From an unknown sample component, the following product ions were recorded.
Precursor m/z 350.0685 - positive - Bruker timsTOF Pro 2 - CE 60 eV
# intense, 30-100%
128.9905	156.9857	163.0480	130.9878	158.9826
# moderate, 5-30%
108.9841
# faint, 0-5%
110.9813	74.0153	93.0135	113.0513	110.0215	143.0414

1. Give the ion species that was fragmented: [M+H]+
2. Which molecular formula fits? C14H12ClF4N3O
3. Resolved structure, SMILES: CN(Cc1nccn1CC(F)(F)F)C(=O)c1ccc(F)cc1Cl
